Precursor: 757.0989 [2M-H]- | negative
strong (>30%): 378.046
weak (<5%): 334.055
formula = C17H14FNO6S
precursor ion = C34H27F2N2O12S2-
fragments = 378.046 C17H13FNO6S-
rdbe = 11
smiles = N1(S(=O)(=O)c2cc(C(=O)O)ccc2F)CCc2cc(C(=O)OC)ccc21
instrument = Bruker timsTOF Pro 2
collision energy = 20 eV
ccs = 239.6
